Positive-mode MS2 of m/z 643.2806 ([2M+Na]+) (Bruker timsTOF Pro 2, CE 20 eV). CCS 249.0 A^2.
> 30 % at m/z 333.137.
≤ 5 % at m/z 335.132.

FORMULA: C14H22N4O2S
